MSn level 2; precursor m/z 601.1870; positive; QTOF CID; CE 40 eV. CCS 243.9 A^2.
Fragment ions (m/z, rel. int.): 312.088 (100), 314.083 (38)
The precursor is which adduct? [2M+Na]+. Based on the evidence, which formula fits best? C15H16ClN3O. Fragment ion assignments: 312.088 C15H16ClN3NaO+.
